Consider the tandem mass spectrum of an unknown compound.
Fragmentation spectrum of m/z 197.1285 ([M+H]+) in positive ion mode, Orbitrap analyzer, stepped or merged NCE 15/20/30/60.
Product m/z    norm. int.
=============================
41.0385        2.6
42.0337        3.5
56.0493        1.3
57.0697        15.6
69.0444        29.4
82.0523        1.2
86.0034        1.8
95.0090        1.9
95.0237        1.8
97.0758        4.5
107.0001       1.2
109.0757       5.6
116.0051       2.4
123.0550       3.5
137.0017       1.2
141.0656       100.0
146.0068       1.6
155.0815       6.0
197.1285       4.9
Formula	C10H16N2O2
Smiles	CCc1c(C(=O)O)cnn1C(C)(C)C
